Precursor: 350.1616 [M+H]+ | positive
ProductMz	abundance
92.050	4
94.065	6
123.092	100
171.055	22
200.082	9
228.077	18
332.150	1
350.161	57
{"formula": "C19H19N5O2", "fragments": "228.077 C12H10N3O2+; 200.082 C11H10N3O+; 171.055 C10H7N2O+; 123.092 C7H11N2+; 94.065 C6H8N+; 92.050 C6H6N+", "name": "N-methyl-2-{[3-(1H-pyrazol-1-yl)phenyl]formamido}-N-[(pyridin-3-yl)methyl]acetamide", "smiles": "CN(Cc1cccnc1)C(=O)CNC(=O)c1cccc(-n2cccn2)c1", "instrument": "Bruker timsTOF Pro 2", "collision_energy": "20 eV", "ccs": "173.3"}
